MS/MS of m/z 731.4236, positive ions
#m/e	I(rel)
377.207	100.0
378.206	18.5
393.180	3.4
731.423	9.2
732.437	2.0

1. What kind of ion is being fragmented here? [2M+Na]+
2. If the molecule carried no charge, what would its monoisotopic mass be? 354.2168
3. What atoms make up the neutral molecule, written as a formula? C19H26N6O
4. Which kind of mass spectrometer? Bruker timsTOF Pro 2
5. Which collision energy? 20 eV
6. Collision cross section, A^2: 285.0
